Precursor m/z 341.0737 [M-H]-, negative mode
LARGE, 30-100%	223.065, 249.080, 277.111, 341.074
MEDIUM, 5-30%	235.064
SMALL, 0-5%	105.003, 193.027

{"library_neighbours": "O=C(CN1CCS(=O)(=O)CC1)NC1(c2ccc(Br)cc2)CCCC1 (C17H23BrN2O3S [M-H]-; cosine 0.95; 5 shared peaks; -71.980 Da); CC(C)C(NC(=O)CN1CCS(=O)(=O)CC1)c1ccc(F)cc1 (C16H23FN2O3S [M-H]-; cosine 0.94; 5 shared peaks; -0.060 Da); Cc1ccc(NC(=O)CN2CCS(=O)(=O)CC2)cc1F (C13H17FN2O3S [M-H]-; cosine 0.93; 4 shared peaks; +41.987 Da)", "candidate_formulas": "C15H19ClN2O3S (+1.4 ppm), C8H15F5N4O3S (+7.2 ppm), C10H16F6N2O2S (-7.9 ppm); 107 CHNOPSFCl formulas within 10 ppm", "formula": "C15H19ClN2O3S", "smiles": "O=C(CN1CCS(=O)(=O)CC1)NC1(c2cccc(Cl)c2)CC1", "name": "N-[1-(3-chlorophenyl)cyclopropyl]-2-(1,1-dioxo-1lambda6-thiomorpholin-4-yl)acetamide", "instrument": "Bruker timsTOF Pro 2", "collision_energy": "20 eV", "ccs": "177.7"}
